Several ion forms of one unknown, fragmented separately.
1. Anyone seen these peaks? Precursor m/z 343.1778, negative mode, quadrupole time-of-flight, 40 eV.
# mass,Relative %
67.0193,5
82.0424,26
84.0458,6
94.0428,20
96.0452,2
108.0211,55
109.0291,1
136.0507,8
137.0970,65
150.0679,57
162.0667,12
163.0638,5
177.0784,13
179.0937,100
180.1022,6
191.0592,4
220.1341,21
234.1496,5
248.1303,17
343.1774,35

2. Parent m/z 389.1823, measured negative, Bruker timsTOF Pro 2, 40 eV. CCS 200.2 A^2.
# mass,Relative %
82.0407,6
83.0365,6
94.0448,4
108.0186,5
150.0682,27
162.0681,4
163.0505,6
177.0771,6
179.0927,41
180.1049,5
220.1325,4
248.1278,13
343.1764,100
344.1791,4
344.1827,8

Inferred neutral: 344.1851 from 343.1778 as [M-H]-, 344.1841 from 389.1823 as [M+HCOO]-
{"formula": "C18H24N4O3", "fragments": "from the [M+HCOO]- precursor, 343.1764 C18H23N4O3-, 248.1278 C14H18NO3-, 150.0682 C7H8N3O-, 108.0186 C4H2N3O-, 82.0407 C3H4N3-", "smiles": "Cc1oc(C(C)(C)C)cc1C(=O)N1CCC(C(=O)Nc2cn[nH]c2)C1"}
